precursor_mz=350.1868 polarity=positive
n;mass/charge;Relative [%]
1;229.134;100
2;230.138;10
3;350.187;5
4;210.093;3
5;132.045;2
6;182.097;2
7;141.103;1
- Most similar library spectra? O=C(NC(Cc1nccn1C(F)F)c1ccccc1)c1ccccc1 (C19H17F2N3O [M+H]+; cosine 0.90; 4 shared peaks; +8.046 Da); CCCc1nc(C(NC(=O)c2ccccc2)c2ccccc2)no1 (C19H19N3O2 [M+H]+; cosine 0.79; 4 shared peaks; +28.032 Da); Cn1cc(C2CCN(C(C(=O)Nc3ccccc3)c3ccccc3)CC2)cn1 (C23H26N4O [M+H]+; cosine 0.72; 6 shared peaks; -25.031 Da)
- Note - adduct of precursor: [M+H]+
- Neutral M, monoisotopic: 349.1790
- From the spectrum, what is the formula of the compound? C21H23N3O2
- Main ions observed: 229.134 C14H17N2O+, 210.093 C14H12NO+
- Detected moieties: amide; lactam; secondary amine; benzene ring
- SMILES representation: C=CCN1CCC(NC(C(=O)Nc2ccccc2)c2ccccc2)C1=O
- Common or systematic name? 2-{[2-oxo-1-(prop-2-en-1-yl)pyrrolidin-3-yl]amino}-N,2-diphenylacetamide
- Instrument: Bruker timsTOF Pro 2
- CE: 20 eV
- CCS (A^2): 190.0
